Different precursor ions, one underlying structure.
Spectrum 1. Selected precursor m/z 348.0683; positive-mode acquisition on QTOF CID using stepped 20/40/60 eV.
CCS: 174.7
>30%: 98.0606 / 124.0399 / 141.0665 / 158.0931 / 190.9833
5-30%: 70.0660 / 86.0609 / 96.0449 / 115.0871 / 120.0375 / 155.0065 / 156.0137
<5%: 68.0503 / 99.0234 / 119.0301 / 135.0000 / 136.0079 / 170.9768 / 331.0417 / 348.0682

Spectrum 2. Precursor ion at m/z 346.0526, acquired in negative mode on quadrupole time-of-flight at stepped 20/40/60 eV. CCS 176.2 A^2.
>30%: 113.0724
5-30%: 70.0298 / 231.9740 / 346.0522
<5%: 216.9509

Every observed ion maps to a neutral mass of 347.0610 from 348.0683 as [M+H]+, 347.0599 from 346.0526 as [M-H]-.
formula	C14H16Cl2FN3O2
fragments	from the [M+H]+ precursor, 190.9833 C8H6Cl2F+, 158.0931 C6H12N3O2+, 141.0665 C6H9N2O2+, 124.0399 C6H6NO2+, 98.0606 C5H8NO+
smiles	Fc1cc(C(C)NC(=O)N2CCC(C(N)=O)C2)c(Cl)cc1Cl
name	N1-[1-(2,4-dichloro-5-fluorophenyl)ethyl]pyrrolidine-1,3-dicarboxamide
